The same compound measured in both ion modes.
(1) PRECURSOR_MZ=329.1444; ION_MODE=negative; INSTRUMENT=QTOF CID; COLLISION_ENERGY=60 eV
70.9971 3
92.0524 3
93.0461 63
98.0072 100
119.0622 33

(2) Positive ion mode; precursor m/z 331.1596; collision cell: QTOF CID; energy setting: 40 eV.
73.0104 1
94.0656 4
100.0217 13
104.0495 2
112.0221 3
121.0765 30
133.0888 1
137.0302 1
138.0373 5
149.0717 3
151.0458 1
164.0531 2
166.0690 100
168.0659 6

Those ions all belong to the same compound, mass 330.1517 from 329.1444 as [M-H]-; 330.1523 from 331.1596 as [M+H]+.
Q: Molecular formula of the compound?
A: C17H22N4OS
Q: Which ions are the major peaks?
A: from the [M-H]- precursor, 119.0622 C7H7N2-; 98.0072 C4H4NS-; 93.0461 C5H5N2-
Q: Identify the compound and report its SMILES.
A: Cc1csc(C2(NC(=O)C3CCc4[nH]cnc4C3)CCCC2)n1
